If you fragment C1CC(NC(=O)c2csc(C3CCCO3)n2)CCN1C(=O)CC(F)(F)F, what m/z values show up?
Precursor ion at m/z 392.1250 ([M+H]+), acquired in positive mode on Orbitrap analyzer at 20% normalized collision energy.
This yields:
m/z (Th)  RA %  Annotation
84.0807  16  C5H10N+
174.0725  3  C8H10F2NO+
194.0787  44  C8H11F3NO+
199.0534  18  C8H11N2O2S+
200.0375  45
211.0536  5  C9H11N2O2S+
372.1182  14  C16H20F2N3O3S+
392.1245  100  C16H21F3N3O3S+
